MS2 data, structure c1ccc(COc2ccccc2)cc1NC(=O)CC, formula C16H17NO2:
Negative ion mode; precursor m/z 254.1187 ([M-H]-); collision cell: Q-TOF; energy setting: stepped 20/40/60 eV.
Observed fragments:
strong (30-100%) | 161.084 [C10H11NO-], 198.092 [C13H12NO-], 254.119 [C16H16NO2-]
medium (5-30%) | 93.035 [C6H5O-], 105.059 [C7H7N-], 132.045 [C8H6NO-]
CCS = 166.7
